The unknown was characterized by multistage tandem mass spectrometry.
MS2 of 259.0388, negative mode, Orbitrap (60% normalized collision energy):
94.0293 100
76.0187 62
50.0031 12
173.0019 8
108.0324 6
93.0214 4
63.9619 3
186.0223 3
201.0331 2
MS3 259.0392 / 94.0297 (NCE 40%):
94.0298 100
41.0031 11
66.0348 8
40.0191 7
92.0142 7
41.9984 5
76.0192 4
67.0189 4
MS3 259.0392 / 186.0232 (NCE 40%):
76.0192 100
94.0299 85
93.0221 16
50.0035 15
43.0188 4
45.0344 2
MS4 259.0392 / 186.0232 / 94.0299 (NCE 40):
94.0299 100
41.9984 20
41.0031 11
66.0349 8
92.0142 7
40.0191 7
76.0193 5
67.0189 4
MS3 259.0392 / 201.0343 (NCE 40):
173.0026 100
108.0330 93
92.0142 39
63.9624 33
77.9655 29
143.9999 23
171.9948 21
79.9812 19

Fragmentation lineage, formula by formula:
C9H11N2O5S-, minus C4H7NO4S gives C5H4NO-
C9H11N2O5S-, minus C2H3NO2 gives C7H8NO3S-, minus C2H4O2S gives C5H4NO-
C9H11N2O5S-, minus C2H2O2 gives C7H9N2O3S-
- Which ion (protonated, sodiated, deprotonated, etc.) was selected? [M-H]-
- Suggest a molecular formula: C9H12N2O5S
- Write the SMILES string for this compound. CCOc1ccc(S(=O)(=O)NCC(=O)O)cn1
